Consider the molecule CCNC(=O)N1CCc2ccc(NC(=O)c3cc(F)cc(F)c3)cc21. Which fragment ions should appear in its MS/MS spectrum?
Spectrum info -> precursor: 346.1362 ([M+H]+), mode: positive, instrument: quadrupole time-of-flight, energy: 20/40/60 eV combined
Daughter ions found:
ProductMz,Rel. Int. (%),assignment
91.055,5,C7H7+
113.020,46,C6H3F2+
116.050,4,C8H6N+
117.057,4,C8H7N+
118.065,12,C8H8N+
133.076,4,C8H9N2+
134.060,9,C8H8NO+
134.083,3,C8H10N2+
136.076,27,
140.031,5,C7H4F2N+
141.015,98,C7H3F2O+
144.045,11,C9H6NO+
162.055,17,
246.072,2,
255.072,3,C15H9F2N2+
257.088,3,C15H11F2N2+
273.083,8,C15H11F2N2O+
275.099,27,C15H13F2N2O+
301.079,100,C16H11F2N2O2+
346.137,28,C18H18F2N3O2+
CCS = 184.6
